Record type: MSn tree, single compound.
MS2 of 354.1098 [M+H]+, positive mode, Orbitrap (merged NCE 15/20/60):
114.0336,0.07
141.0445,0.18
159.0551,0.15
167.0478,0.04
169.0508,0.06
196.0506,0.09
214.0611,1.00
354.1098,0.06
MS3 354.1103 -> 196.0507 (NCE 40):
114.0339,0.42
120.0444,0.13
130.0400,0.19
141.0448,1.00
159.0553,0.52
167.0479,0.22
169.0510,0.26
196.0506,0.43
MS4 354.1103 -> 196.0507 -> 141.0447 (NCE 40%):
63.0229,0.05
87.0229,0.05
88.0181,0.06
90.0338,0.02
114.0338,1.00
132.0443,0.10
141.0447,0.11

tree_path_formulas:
C19H12N7O+ -(C8H6N4)-> C11H6N3O+ -(C2HNO)-> C9H5N2+
1. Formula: C19H11N7O
2. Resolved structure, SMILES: N#Cc1cccc(-n2ccc(-c3nc(-c4n[nH]c5ccccc45)no3)n2)c1
